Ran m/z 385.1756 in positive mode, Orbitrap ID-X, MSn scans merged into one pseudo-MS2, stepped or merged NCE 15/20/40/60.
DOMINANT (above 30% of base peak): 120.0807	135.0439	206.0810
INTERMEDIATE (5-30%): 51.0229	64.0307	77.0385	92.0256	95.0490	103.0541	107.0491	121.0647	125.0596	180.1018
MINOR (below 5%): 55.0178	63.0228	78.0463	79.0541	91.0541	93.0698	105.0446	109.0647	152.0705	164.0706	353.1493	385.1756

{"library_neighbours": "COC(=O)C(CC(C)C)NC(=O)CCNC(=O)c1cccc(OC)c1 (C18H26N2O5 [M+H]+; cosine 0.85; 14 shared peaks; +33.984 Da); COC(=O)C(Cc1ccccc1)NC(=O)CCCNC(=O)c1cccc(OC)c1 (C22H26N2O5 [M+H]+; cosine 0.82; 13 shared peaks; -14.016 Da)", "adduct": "[M+H]+", "candidate_formulas": "C21H24N2O5 (-0.5 ppm), C11H22F2N8O5 (+0.5 ppm), C17H28F3O4P (+1.5 ppm), C11H26Cl2N10O (+3.9 ppm); 44 CHNOPSFCl formulas within 5 ppm", "formula": "C21H24N2O5", "fragments": "206.0810 C11H12NO3+, 135.0439 C8H7O2+, 121.0647 C8H9O+, 120.0807 C8H10N+, 107.0491 C7H7O+, 103.0541 C8H7+, 92.0256 C6H4O+, 77.0385 C6H5+", "diagnostic_ions": "135.0439 = methylenedioxybenzyl or methoxybenzoyl, 120.0807 = phenylalanine immonium, 77.0385 = phenyl", "rdbe": "11", "smiles": "COC(=O)C(Cc1ccccc1)NC(=O)CCNC(=O)c1cccc(OC)c1"}
